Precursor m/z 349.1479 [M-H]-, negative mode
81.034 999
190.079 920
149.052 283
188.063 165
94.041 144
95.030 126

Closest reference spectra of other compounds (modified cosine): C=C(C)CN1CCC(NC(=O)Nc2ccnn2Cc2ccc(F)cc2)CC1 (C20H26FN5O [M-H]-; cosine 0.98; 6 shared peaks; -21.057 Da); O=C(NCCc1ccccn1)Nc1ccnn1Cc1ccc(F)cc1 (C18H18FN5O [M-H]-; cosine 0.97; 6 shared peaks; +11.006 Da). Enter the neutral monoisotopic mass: 350.1543. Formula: C20H19FN4O. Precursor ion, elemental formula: C20H18FN4O-. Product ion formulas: 190.079 C10H9FN3-; 188.063 C10H7FN3-; 95.030 C6H4F-; 94.041 C4H4N3-. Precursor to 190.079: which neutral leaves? C10H9NO. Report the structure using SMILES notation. c1(F)ccc(Cn2nccc2NC(=O)NC2Cc3ccccc3C2)cc1. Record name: 1-(2,3-dihydro-1H-inden-2-yl)-3-{1-[(4-fluorophenyl)methyl]-1H-pyrazol-5-yl}urea. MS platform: Bruker timsTOF Pro 2. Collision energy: 40 eV. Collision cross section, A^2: 188.7.
